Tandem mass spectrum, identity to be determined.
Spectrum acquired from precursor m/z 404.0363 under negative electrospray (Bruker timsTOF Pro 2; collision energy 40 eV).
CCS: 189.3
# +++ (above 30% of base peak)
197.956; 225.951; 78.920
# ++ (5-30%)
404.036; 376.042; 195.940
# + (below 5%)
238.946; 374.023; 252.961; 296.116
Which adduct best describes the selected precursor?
[M-H]-
Which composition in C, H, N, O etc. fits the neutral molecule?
C16H16BrN5O3
Identify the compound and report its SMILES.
Cn1nc(C2CC2)nc1CNC(=O)c1cc(Br)cc2c1NC(=O)CO2
